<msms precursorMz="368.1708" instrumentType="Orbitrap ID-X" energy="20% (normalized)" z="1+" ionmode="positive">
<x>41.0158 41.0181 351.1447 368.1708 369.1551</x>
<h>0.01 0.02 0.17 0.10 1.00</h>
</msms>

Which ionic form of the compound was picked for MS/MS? [M+H]+. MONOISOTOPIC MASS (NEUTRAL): 367.1644. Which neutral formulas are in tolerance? C13H22N9O2P (+0.3 ppm), C15H26FNO8 (-2.0 ppm), C19H21N5O3 (-2.5 ppm), C13H26ClF4N3O2 (-3.9 ppm); 29 CHNOPSFCl formulas within 5 ppm. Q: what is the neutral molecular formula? C19H21N5O3. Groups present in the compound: amide; furan; imidazole; pyrimidine. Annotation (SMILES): CC1CCCCCN1C(=O)c1cc(-c2ccco2)n2cnc(C(N)=O)c2n1.
